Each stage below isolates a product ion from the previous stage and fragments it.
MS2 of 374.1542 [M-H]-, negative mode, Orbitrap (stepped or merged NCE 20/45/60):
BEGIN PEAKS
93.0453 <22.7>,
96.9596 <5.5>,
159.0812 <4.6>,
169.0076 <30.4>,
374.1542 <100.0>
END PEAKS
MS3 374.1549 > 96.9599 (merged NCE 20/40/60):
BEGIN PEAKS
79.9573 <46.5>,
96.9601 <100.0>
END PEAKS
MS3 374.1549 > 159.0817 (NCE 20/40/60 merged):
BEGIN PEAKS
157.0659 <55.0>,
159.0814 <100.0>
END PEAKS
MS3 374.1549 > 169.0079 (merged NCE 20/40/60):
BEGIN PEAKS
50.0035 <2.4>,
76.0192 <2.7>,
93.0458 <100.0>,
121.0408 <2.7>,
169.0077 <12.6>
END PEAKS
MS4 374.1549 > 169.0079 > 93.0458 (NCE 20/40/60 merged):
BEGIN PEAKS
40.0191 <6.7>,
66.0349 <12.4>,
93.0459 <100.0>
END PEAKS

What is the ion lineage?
C19H24N3O3S- -(C8H13N3O2S)-> C11H11O-
C19H24N3O3S- -(C13H19NO)-> C6H5N2O2S- -(CO2S)-> C5H5N2-
What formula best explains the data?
C19H25N3O3S
Q: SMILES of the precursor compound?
CN(C)S(=O)(=O)c1ccc(NCC2(c3ccccc3)CCOCC2)nc1
